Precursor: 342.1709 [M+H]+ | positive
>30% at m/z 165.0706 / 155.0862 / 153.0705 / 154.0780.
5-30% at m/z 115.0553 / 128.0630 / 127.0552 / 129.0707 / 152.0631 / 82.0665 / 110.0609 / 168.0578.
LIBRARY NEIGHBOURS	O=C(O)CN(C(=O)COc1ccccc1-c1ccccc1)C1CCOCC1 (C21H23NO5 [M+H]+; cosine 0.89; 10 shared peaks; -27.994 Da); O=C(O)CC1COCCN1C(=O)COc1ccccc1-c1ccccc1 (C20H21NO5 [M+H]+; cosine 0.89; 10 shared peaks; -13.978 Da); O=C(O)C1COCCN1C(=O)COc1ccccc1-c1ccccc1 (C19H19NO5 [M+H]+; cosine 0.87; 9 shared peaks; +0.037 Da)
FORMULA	C20H23NO4
NAME	2-{[1,1'-biphenyl]-2-yloxy}-1-[(2S,4R)-2-(hydroxymethyl)-4-methoxypyrrolidin-1-yl]ethan-1-one
SMILES	c1cccc(OCC(=O)N2CC(OC)CC2CO)c1-c1ccccc1
INSTRUMENT	Bruker timsTOF Pro 2
COLLISION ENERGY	60 eV
CCS	179.3
